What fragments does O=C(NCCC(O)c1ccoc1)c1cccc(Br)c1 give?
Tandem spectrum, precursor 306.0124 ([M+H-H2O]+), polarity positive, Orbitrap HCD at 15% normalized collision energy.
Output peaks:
**intense [30-100%]** 107.0489
**moderate [5-30%]** 79.0541 182.9439 211.9706 306.0126
